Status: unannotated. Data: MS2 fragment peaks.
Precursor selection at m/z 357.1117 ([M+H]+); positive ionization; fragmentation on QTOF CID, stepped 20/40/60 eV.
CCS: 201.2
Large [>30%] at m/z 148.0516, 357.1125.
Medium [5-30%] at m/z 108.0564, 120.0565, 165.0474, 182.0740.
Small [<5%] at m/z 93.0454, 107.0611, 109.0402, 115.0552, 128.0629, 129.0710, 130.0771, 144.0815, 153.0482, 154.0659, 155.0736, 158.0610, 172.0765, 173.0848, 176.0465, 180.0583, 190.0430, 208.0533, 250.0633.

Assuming [M+H]+, what neutral mass results? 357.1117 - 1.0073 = 356.1044 Da.
Taking C18H17ClN4O2 from the 109 candidates at 10 ppm (+1.2 ppm error, RDBE 12).
What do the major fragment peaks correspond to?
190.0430 C11H9ClN+, loss of C7H9N3O2
182.0740 C10H13ClN+, loss of C8H5N3O2
165.0474 C10H10Cl+, loss of C8H8N4O2
130.0771 C10H10+, loss of C8H8ClN4O2
129.0710 C10H9+, loss of C8H9ClN4O2
120.0565 C6H6N3+, loss of C12H12ClNO2
108.0564 C5H6N3+, loss of C13H12ClNO2
The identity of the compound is Cc1cc(Cl)cc2c1CN(C(=O)c1cc(-c3cnn(C)c3)no1)CC2, formula C18H17ClN4O2.
